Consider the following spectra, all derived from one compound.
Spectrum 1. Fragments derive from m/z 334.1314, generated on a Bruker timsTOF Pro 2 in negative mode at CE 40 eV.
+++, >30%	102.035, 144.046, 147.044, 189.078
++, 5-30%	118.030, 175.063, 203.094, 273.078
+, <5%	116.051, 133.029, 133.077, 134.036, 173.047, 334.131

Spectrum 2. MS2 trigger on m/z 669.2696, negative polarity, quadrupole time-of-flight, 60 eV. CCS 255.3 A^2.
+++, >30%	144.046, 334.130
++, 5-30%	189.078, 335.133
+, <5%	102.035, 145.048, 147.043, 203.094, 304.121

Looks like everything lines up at 335.1387 from 334.1314 as [M-H]-; 335.1384 from 669.2696 as [2M-H]- neutral.
- Which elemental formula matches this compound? C18H17N5O2
- Annotate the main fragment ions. from the [2M-H]- precursor, 334.130 C18H16N5O2-; 203.094 C10H11N4O-; 189.078 C9H9N4O-; 144.046 C9H6NO-; 102.035 C7H4N-
- Annotated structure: N#Cc1ccc(C2CN(Cc3cc(=O)n4nccc4[nH]3)CCO2)cc1
